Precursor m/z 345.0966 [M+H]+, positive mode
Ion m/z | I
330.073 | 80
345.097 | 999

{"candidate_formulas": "C18H16O7 (-0.8 ppm), C11H22ClN2O6P (-3.1 ppm), C17H14F2N4S (-4.1 ppm); 50 CHNOPSFCl formulas within 5 ppm", "formula": "C18H16O7", "fragments": "330.073 C17H14O7+", "np_class": "Shikimates and Phenylpropanoids > Flavonoids", "name": "Eupatilin", "smiles": "COc1ccc(-c2cc(=O)c3c(O)c(OC)c(O)cc3o2)cc1OC", "main_family": "Asteraceae", "instrument": "Orbitrap ID-X", "collision_energy": "NCE 20"}
